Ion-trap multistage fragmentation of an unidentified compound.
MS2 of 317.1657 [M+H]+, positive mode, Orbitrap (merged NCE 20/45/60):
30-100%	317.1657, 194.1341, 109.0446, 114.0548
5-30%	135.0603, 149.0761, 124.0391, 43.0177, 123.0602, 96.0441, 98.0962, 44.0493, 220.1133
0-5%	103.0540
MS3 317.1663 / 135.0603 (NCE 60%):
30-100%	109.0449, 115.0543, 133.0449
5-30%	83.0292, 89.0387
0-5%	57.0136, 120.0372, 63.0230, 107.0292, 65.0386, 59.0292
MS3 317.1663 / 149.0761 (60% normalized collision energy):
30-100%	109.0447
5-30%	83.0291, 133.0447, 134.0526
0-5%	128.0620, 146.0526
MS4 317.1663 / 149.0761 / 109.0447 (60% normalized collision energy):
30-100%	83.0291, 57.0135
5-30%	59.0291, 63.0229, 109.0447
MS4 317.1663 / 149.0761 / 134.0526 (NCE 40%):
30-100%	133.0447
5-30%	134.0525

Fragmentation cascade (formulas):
C18H22FN2O2+, minus C9H14N2O2 gives C9H8F+
C18H22FN2O2+, minus C8H12N2O2 gives C10H10F+, minus C3H4 gives C7H6F+
C18H22FN2O2+, minus C8H12N2O2 gives C10H10F+, minus CH3 gives C9H7F+
- What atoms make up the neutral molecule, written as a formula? C18H21FN2O2
- Write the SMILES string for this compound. Cc1cc(CC(=O)N2CCCC(c3ccc(F)cc3)CC2)no1
